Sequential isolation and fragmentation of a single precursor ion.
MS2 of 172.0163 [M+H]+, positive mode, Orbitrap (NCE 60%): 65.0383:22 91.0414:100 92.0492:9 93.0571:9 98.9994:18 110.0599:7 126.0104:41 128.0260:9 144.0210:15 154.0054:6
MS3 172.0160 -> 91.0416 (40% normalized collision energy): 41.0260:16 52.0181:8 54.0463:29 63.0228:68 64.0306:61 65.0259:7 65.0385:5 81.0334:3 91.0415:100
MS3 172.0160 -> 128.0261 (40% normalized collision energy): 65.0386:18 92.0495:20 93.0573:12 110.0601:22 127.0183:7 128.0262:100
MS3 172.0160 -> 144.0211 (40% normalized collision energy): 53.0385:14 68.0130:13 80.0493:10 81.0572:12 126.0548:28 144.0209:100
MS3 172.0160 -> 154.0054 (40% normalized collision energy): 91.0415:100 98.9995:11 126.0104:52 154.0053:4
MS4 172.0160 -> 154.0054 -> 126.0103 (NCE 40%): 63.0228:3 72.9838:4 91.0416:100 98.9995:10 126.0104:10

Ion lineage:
C7H7ClNO2+ -(CH2ClO2)-> C6H5N+
C7H7ClNO2+ -(CO2)-> C6H7ClN+
C7H7ClNO2+ -(CO)-> C6H7ClNO+
C7H7ClNO2+ -(H2O)-> C7H5ClNO+ -(CO)-> C6H5ClN+
Q: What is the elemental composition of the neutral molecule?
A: C7H6ClNO2
Q: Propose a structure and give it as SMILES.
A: Cc1c(Cl)cncc1C(=O)O
Q: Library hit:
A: 5-Chloro-4-methylnicotinic acid
